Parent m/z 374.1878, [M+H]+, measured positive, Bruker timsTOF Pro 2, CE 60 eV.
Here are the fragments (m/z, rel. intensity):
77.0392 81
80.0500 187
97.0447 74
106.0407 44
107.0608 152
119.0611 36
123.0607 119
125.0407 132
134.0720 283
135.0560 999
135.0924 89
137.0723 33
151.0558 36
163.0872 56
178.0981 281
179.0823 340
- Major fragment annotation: 125.0407 C7H6FO+, 123.0607 C8H8F+, 107.0608 C6H7N2+
- What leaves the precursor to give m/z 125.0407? C13H19N3O2
- What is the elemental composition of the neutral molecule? C20H24FN3O3
- Total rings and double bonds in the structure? 10
- Functional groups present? amide; benzene ring; pyrazole; aryl fluoride
- Putative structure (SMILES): CCn1nc2c(c1C(=O)N1CCOc3ccc(F)cc3C1)CC(C)OC2C
